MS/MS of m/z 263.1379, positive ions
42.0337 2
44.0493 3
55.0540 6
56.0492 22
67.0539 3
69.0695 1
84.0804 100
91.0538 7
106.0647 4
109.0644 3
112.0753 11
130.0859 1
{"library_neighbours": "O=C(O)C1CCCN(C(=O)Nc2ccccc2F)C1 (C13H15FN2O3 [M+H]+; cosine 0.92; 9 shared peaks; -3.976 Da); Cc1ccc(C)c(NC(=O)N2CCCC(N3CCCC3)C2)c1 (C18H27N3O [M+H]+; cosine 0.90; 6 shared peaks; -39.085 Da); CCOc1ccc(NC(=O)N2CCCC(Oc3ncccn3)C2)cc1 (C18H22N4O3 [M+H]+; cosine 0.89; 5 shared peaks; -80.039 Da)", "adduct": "[M+H]+", "candidate_formulas": "C8H19N6O2P (-0.3 ppm), C9H18F4N2O2 (+0.7 ppm), C7H15FN8O2 (+1.6 ppm), C14H21ClF2 (+2.4 ppm), C14H18N2O3 (-4.3 ppm); 7 CHNOPSFCl formulas within 5 ppm", "formula": "C14H18N2O3", "fragments": "112.0753 C6H10NO+, 84.0804 C5H10N+, 56.0492 C3H6N+", "diagnostic_ions": "84.0804 = tetrahydropyridinium (piperidine type)", "smiles": "Cc1cccc(NC(=O)N2CCCC(C(=O)O)C2)c1", "instrument": "Orbitrap ID-X", "collision_energy": "60% (normalized)"}
